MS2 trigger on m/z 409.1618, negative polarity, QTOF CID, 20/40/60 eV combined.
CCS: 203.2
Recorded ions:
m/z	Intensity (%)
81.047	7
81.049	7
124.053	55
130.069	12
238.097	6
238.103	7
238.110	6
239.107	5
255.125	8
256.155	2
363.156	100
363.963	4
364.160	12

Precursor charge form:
[M+HCOO]-
What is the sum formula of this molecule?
C19H20N6O2
Report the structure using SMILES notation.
c1(C(=O)N2Cc3ccc(CNC(=O)c4cc(C)n[nH]4)cc3C2)cc(C)n[nH]1
